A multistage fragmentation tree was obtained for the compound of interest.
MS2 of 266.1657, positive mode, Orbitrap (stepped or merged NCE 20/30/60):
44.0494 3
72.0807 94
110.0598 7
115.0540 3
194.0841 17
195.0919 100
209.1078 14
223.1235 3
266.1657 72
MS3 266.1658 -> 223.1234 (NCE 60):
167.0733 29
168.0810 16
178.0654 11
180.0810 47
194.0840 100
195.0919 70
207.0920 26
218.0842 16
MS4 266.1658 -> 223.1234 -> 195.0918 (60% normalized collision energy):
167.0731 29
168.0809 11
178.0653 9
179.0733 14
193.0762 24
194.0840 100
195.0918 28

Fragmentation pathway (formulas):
C17H20N3+ -(C2H5N)-> C15H15N2+ -(C2H4)-> C13H11N2+
1. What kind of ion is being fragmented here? [M+H]+
2. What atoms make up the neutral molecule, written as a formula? C17H19N3
3. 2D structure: CN1CCN2c3ncccc3Cc3ccccc3C2C1
4. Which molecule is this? mirtazapine
